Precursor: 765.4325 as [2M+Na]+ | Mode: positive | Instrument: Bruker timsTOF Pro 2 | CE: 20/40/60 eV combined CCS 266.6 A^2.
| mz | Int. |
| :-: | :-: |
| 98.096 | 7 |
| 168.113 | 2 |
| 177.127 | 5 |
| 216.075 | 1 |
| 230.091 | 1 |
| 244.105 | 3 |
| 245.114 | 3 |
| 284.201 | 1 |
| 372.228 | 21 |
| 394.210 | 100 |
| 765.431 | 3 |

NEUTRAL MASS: 371.2209
FORMULA: C21H29N3O3
FRAGMENTS: 394.210 C21H29N3NaO3+; 177.127 C12H17O+; 98.096 C6H12N+
RDBE: 9
SMILES: Cc1ccc(C(C)C)c(OC(C)C(=O)N2CCCCCC2c2ncon2)c1
